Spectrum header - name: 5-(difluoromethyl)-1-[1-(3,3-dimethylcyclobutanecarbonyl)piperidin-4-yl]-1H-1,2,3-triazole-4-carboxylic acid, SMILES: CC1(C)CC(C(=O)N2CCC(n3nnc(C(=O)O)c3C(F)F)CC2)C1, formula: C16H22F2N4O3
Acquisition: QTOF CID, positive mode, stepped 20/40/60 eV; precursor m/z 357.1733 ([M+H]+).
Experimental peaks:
strong (>30%): 83.0856 84.0808 194.1545 357.1734
medium (5-30%): 111.0806 120.0623 132.0621 175.1044 203.1102 247.1000 313.1834
weak (<5%): 158.0779
CCS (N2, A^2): 184.3
